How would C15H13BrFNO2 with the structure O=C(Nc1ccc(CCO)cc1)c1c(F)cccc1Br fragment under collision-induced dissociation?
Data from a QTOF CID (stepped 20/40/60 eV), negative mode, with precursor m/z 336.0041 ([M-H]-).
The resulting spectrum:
(78.9196, 100) <Br->; (132.0453, 52) <C8H6NO->; (172.9404, 14) <C6H3BrF->; (336.0041, 3) <C15H12BrFNO2->
CCS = 171.3
